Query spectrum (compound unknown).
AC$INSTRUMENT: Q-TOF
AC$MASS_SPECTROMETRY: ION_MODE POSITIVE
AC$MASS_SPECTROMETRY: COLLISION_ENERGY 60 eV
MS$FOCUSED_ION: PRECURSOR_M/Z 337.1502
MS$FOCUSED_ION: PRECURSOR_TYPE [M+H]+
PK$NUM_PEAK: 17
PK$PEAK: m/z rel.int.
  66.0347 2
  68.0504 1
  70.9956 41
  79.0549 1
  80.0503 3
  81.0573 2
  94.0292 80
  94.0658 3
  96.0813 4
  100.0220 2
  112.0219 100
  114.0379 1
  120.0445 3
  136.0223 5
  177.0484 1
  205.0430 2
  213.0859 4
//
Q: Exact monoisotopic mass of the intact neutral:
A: 336.1420
Q: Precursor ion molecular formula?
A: C16H22FN4OS+
Q: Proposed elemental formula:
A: C16H21FN4OS
Q: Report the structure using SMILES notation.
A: c1(CN2CC(F)CC2CN(C)C(=O)c2cc[nH]c2)csc(C)n1
